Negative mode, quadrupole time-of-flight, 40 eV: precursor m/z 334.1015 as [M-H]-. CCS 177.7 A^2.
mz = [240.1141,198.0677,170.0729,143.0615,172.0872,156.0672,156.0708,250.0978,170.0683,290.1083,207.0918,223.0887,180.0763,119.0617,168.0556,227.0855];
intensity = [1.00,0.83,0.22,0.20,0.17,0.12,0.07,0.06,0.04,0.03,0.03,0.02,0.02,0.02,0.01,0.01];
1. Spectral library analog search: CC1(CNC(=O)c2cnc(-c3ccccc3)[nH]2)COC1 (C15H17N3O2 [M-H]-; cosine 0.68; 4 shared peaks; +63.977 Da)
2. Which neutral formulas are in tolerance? C16H15F2N3O3 (+1.9 ppm), C14H17F4N3S (+2.5 ppm), C16H15F6N (-6.2 ppm), C9H20F3N5OS2 (+7.9 ppm); 68 CHNOPSFCl formulas within 10 ppm
3. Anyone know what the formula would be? C16H15F2N3O3
4. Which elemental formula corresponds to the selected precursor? C16H14F2N3O3-
5. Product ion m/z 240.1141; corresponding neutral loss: C2F2O2
6. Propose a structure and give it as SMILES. CC1C(C(=O)NCc2cccc(-n3ccc(C(=O)O)n3)c2)C1(F)F
